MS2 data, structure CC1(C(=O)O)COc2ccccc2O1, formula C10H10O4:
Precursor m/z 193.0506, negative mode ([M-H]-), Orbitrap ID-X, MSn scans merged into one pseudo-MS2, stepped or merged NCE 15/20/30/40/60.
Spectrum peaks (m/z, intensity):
41.0031 (Intensität 2.0)  65.0031 (Intensität 3.1)  81.0344 (Intensität 2.4)  91.0188 (Intensität 5.0)  108.0215 (Intensität 22.8)  109.0293 (Intensität 100.0)  149.0604 (Intensität 30.2)  193.0502 (Intensität 7.9)
